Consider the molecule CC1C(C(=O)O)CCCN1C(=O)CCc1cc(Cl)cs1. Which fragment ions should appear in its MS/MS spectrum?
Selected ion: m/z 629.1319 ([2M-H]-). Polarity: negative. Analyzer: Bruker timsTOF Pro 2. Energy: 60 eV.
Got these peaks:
mz=109.0108 int=5 [C6H5S-]
mz=142.0871 int=59 [C7H12NO2-]
mz=234.0957 int=100 [C13H16NOS-]
mz=314.0620 int=14 [C14H17ClNO3S-]
Ion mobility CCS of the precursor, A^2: 242.9
